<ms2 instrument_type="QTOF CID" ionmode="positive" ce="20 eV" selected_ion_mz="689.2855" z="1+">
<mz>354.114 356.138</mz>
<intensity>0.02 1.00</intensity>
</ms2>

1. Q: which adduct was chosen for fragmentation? [2M+Na]+
2. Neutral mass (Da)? 333.1477
3. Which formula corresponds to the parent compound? C20H19N3O2
4. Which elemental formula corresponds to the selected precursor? C40H38N6NaO4+
5. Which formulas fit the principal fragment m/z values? 356.138 C20H19N3NaO2+
